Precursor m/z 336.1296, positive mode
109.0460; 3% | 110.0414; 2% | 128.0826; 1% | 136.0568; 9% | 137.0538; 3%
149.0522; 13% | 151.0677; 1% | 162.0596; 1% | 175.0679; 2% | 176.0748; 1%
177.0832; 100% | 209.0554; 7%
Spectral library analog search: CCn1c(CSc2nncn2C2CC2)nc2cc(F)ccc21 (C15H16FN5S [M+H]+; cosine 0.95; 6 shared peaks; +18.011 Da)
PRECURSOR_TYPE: [M+H]+
Proposed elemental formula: C15H18FN5OS
Identify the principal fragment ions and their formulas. 209.0554 C10H10FN2S+, 177.0832 C10H10FN2+, 149.0522 C8H6FN2+
Connectivity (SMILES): CCn1c(CSc2nncn2CCOC)nc2cc(F)ccc21
MS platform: Bruker timsTOF Pro 2
Which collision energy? 40 eV
CCS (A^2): 177.0
